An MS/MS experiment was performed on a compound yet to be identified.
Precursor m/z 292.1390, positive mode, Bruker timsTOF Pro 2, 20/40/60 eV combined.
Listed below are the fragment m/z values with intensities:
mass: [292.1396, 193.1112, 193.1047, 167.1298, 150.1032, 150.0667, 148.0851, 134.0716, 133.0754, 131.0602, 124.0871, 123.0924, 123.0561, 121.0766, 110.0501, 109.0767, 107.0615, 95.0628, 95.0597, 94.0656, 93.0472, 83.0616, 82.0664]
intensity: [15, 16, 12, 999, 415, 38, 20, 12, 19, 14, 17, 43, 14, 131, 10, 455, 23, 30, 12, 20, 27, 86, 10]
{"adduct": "[M+H]+", "formula": "C11H16F3N5O", "smiles": "Cn1cnc(C2CN(C(=O)NCC(F)(F)F)CC2N)c1"}
